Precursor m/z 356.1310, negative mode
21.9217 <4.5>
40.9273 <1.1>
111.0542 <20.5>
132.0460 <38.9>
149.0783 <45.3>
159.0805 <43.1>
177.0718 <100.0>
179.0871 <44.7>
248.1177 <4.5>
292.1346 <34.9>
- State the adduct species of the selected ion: [M-H]-
- Determine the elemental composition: C20H20FNO4
- Can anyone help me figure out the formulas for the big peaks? 292.1346 C19H18NO2-, 177.0718 C11H10FO-, 159.0805 C11H11O-, 149.0783 C10H10F-, 132.0460 C8H6NO-
- Deduced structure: O=C(O)c1cccc(CNC(=O)C2(c3cccc(F)c3)CCOCC2)c1
- Instrument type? Bruker timsTOF Pro 2
- Energy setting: 40 eV
- CCS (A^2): 187.0
